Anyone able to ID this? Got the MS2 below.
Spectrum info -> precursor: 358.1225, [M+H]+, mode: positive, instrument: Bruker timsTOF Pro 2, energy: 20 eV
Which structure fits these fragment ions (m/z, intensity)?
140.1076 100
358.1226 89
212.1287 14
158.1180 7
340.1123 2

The [M+H]+ assignment implies a neutral mass of 358.1225 - 1.0073 = 357.1152 Da.
Elemental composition C17H21ClFNO4 (+2.5 ppm, RDBE 7), picked from 86 formulas within 10 ppm.
Explained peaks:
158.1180 C8H16NO2+, loss of C9H6ClFO2
140.1076 C8H14NO+, loss of C9H8ClFO3
ID: O=C(O)CCC1CCCN(C(=O)CCOc2ccc(F)cc2Cl)C1  FORMULA: C17H21ClFNO4
